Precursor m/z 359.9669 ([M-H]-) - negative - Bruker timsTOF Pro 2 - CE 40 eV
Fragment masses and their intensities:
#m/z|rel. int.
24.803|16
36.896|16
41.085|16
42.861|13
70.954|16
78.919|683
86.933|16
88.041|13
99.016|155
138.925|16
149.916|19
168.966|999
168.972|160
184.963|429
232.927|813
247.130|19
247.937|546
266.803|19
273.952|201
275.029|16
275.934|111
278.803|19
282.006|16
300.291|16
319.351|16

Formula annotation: C11H12BrN3O4S. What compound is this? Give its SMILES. Cc1cc(S(=O)(=O)NCCc2nc(=O)o[nH]2)ccc1Br.
